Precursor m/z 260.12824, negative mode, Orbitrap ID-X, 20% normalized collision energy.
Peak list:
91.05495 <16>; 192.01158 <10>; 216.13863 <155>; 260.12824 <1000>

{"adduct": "[M-H]-", "formula": "C15H19NO3", "rdbe": "7", "smiles": "Cc1ccccc1C(=O)NC1(C(=O)O)CCCCC1"}
